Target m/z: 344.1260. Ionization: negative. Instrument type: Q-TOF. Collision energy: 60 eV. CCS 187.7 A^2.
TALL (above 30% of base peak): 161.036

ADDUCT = [M-H]-
NEUTRAL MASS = 345.1325
FORMULA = C17H19N3O5
FRAGMENTS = 161.036 C8H5N2O2-
GROUPS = carboxylic acid; amide; benzene ring; pyrrolidine; pyrimidine
SMILES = O=C(O)CC1CCCN1C(=O)CCn1c(=O)[nH]c(=O)c2ccccc21
NAME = 2-{1-[3-(2,4-dioxo-1,2,3,4-tetrahydroquinazolin-1-yl)propanoyl]pyrrolidin-2-yl}acetic acid
